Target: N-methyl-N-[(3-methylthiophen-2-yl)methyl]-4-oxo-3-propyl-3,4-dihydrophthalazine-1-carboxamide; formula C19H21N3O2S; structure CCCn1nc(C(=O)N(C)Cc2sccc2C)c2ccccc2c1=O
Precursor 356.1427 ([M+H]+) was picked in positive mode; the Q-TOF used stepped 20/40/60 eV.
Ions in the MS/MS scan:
strong (>30%): 111.027 356.143
medium (5-30%): 215.082 130.030 77.039 145.040 113.024
weak (<5%): 141.061
